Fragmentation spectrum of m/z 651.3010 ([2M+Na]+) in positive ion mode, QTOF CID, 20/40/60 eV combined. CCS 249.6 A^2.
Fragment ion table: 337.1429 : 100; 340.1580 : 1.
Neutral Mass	314.1543
Formula	C17H19FN4O
